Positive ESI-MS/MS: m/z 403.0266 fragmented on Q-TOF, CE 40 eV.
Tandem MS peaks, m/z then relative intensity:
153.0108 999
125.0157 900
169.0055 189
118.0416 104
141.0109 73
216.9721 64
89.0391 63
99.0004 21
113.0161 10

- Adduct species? [M+H]+
- Anyone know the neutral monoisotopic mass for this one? 402.0190
- Suggest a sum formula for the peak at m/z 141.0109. C7H6ClO+
- Elemental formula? C17H11ClN4O4S
- Proposed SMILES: N#Cc1cccc(-c2nnc(NS(=O)(=O)c3cc(Cl)cc4c3OCC4)o2)c1
